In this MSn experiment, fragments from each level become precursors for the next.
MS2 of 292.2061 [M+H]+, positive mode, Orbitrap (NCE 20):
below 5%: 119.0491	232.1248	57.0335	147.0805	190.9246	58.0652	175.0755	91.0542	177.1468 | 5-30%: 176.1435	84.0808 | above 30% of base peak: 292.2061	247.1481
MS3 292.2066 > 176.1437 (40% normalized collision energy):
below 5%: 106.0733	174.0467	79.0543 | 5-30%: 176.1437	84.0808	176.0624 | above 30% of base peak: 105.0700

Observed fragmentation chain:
C21H26N+ -(C9H8)-> C12H18N+
Elemental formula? C21H25N. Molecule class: Benzenoids / Anthracenes. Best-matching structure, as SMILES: CN(C)CCC=C1c2ccccc2C(C)(C)c2ccccc21. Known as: Melitracen.
